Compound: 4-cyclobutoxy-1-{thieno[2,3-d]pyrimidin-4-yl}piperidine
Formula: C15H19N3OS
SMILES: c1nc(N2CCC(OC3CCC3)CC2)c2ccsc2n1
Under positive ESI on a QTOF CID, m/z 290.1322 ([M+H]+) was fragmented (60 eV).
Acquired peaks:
108.998 [62] 110.006 [63] 124.009 [38] 135.001 [81] [C6H3N2S+] 136.009 [656] [C6H4N2S+] 150.025 [170] 163.033 [71] [C8H7N2S+] 164.028 [999] [C7H6N3S+] 166.029 [82] 176.028 [225] [C8H6N3S+] 177.035 [148] 178.043 [103] [C8H8N3S+] 190.044 [144] [C9H8N3S+] 204.059 [47] [C10H10N3S+] 218.075 [286] [C11H12N3S+]
Ion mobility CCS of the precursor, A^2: 169.5
